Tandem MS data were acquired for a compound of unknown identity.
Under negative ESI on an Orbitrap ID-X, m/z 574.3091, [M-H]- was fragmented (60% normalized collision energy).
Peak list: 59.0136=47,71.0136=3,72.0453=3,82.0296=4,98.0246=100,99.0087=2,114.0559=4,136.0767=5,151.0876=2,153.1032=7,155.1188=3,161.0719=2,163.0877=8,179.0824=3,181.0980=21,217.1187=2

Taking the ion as [M-H]-, the neutral mass is 574.3091 + 1.0073 = 575.3164 Da.
Against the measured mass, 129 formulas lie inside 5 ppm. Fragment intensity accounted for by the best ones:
C26H44ClF2N7O3 +0.3 ppm, 100%
C25H45N5O10 -0.5 ppm, 100%
C34H42FN3O4 +0.8 ppm, 100%
C31H43F2N3O5 -1.2 ppm, 100%
C24H40F3N9O4 +1.5 ppm, 100%
Coverage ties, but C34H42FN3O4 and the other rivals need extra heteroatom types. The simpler C25H45N5O10 is right (-0.5 ppm; RDBE 6).
Key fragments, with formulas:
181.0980 C9H13N2O2-, loss of C16H31N3O8
179.0824 C9H11N2O2-, loss of C16H33N3O8
163.0877 C9H11N2O-, loss of C16H33N3O9
153.1032 C8H13N2O-, loss of C17H31N3O9
136.0767 C8H10NO-, loss of C17H34N4O9
114.0559 C5H8NO2-, loss of C20H36N4O8
98.0246 C4H4NO2-, loss of C21H40N4O8
82.0296 C4H4NO-, loss of C21H40N4O9
59.0136 C2H3O2-, loss of C23H41N5O8; acetate or sugar cross-ring ion
Here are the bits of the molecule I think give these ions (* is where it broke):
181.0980 *CC(=O)NCCCCCN(*)C(C)=O
114.0559 *CCCN(O)C(C)=O
59.0136 *CC(=O)O
The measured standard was MFO-1 (C25H45N5O10), SMILES CC(=O)N(O)CCCCCNC(=O)CCC(=O)N(O)CCCCCNC(=O)CCC(=O)N(O)CCCCC(=O)O.
